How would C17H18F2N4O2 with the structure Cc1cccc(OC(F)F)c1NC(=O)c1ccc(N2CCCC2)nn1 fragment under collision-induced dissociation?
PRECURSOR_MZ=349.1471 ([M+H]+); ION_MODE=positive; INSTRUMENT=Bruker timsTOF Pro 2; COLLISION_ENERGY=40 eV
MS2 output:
mz,intensity,formula
120.0814,675,
131.0610,164,
148.0772,765,
154.0418,200,
176.0826,999,
196.0888,618,
212.0826,137,
281.1401,336,C16H17N4O+
CCS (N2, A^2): 185.5
